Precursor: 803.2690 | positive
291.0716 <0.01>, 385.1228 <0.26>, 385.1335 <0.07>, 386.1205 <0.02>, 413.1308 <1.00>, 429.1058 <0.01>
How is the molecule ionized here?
[2M+Na]+
Formula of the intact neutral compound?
C18H17F3N6O
Structure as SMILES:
C#CCCC1(CCC(=O)Nc2cc(-c3n[nH]c(C)n3)cc(C(F)(F)F)c2)N=N1
Which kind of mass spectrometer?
Bruker timsTOF Pro 2
Collision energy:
stepped 20/40/60 eV
CCS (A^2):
263.2
